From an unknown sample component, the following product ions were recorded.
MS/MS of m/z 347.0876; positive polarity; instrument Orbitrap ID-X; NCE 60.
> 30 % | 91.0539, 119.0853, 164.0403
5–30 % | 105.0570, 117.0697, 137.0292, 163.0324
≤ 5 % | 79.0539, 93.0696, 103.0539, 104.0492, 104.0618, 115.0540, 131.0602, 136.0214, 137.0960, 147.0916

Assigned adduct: [M+H]+. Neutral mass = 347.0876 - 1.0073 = 346.0803 Da.
56 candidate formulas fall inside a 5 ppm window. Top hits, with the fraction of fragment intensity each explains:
C14H16F2N2O4S +1.3 ppm, 100%
C17H18N2O2S2 -1.9 ppm, 100%
C10H15FN8OS2 +2.6 ppm, 100%
Coverage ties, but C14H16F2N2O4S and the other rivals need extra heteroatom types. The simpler C17H18N2O2S2 is right (-1.9 ppm; RDBE 10).
Fragment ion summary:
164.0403 C8H8N2S+, loss of C9H11O2S
163.0324 C8H7N2S+, loss of C9H12O2S
137.0292 C7H7NS+, loss of C10H12NO2S
136.0214 C7H6NS+, loss of C10H13NO2S
119.0853 C9H11+, loss of C8H8N2O2S2
117.0697 C9H9+, loss of C8H10N2O2S2
104.0618 C8H8+, loss of C9H11N2O2S2
103.0539 C8H7+, loss of C9H12N2O2S2
Cleaved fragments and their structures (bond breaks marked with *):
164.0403 *Nc1nc2c(C)cccc2s1
163.0324 *Nc1nc2c(C)cccc2s1
136.0214 *c1nc2c(*)cccc2s1
119.0853 *c1c(C)cc(C)cc1C
This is 2,4,6-trimethyl-N-(4-methyl-1,3-benzothiazol-2-yl)benzenesulfonamide (C17H18N2O2S2): Cc1cc(C)c(S(=O)(=O)Nc2nc3c(C)cccc3s2)c(C)c1
Closely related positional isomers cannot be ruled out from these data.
